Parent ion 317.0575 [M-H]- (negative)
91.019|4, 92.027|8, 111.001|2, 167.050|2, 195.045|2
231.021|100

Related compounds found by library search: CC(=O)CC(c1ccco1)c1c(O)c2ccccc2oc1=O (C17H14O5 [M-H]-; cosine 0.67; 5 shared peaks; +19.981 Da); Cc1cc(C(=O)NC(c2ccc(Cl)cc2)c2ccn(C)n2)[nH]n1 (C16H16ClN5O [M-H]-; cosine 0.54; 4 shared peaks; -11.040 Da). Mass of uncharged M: 318.0659. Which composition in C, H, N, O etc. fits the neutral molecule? C17H15ClO4. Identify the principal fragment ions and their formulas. 231.021 C13H8ClO2-; 92.027 C6H4O-; 91.019 C6H3O-. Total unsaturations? 10. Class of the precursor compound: Benzophenones. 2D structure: CC(C)(Oc1ccc(C(=O)c2ccc(Cl)cc2)cc1)C(=O)O. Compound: Fenofibric acid. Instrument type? Orbitrap ID-X, MSn scans merged into one pseudo-MS2. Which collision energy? stepped or merged NCE 15/20/40/60.
